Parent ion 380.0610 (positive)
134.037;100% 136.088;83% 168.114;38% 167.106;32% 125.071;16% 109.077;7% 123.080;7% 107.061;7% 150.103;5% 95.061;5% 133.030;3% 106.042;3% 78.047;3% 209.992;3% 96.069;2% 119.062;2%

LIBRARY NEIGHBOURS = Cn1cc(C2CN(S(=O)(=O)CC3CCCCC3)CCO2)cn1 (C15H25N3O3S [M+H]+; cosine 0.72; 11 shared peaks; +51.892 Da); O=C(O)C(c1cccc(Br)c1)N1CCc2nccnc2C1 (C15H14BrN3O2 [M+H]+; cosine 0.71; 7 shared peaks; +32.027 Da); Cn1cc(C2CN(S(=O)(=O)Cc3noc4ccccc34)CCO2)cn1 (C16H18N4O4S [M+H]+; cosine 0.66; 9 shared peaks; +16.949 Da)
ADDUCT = [M+H]+
FORMULA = C16H18BrN3O3
PRECURSOR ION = C16H19BrN3O3+
SMILES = Cn1cc(C2CN(C(C(=O)O)c3ccccc3Br)CCO2)cn1
INSTRUMENT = Bruker timsTOF Pro 2
COLLISION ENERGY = 40 eV
CCS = 179.6
